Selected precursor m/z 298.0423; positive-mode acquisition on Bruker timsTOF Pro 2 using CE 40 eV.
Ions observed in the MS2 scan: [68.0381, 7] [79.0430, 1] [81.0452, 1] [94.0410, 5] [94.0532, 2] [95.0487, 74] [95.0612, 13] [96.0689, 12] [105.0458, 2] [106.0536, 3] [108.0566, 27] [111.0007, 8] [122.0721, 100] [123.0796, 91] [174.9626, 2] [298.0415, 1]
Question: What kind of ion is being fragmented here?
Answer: [M+H]+
Question: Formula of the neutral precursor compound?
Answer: C12H12ClN3O2S
Question: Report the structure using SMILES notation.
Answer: O=S(=O)(c1cccc(Cl)c1)N1CCCn2nccc21
Question: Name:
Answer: 4-(3-chlorobenzenesulfonyl)-4H,5H,6H,7H-pyrazolo[1,5-a]pyrimidine
